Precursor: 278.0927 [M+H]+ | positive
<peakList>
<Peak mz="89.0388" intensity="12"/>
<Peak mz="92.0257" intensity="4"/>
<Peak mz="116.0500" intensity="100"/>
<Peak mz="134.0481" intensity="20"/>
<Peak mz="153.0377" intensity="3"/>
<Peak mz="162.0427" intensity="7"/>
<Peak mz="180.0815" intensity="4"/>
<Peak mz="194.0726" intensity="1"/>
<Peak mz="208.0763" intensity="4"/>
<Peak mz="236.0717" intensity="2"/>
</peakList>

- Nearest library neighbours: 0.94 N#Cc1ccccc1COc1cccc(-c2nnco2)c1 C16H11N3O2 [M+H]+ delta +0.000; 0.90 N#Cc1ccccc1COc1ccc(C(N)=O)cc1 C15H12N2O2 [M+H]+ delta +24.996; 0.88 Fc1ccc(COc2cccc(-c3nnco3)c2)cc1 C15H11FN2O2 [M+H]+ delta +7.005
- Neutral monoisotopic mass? 277.0851
- Which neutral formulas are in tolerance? C16H11N3O2 (+1.1 ppm), C13H15ClF3N (+3.3 ppm), C6H17F2N5OS2 (+4.2 ppm), C8H16ClN7S (-8.0 ppm); 32 CHNOPSFCl formulas within 10 ppm
- MolecularFormula: C16H11N3O2
- Write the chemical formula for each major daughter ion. 208.0763 C14H10NO+; 162.0427 C8H6N2O2+; 134.0481 C7H6N2O+; 116.0500 C8H6N+; 89.0388 C7H5+
- Detected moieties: nitrile, benzene ring
- Structure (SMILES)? N#Cc1ccccc1COc1ccc(-c2nnco2)cc1
- Best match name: 2-{[4-(1,3,4-oxadiazol-2-yl)phenoxy]methyl}benzonitrile
- Instrument: Bruker timsTOF Pro 2
- Energy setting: 40 eV
- CCS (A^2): 167.2
